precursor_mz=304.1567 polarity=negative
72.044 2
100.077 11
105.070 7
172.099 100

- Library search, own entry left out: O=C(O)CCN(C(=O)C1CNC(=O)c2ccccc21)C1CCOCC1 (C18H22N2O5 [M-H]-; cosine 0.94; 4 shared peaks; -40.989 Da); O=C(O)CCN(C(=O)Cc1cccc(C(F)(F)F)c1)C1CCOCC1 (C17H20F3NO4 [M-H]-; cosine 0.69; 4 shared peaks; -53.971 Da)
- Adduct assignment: [M-H]-
- Candidate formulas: C10H23N7O2S (+1.9 ppm), C15H20FN5O (-4.0 ppm), C17H23NO4 (+4.2 ppm), C18H24FNS (+8.6 ppm), C13H25FN3O2P (-9.4 ppm); 20 CHNOPSFCl formulas within 10 ppm
- What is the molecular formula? C17H23NO4
- Which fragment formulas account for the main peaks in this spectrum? 172.099 C8H14NO3-, 105.070 C8H9-, 100.077 C5H10NO-
- Predicted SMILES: C(C(=O)N(CCC(=O)O)C1CCOCC1)c1ccccc1C
- Instrument: Bruker timsTOF Pro 2
- Energy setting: 40 eV
- CCS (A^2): 178.9
